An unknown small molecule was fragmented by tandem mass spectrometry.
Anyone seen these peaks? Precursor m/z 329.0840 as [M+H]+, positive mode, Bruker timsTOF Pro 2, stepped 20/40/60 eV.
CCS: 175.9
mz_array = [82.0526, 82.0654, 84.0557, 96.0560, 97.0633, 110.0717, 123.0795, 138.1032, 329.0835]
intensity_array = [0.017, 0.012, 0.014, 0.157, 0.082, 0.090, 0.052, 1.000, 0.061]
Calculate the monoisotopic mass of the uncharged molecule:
328.0761
List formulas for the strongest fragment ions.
138.1032 C7H12N3+; 96.0560 C4H6N3+
Composition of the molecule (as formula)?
C13H17ClN4O2S
Groups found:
sulfonamide; benzene ring; aryl chloride
Structure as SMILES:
Cc1nnc(C(NS(=O)(=O)c2ccc(Cl)cc2)C(C)C)[nH]1
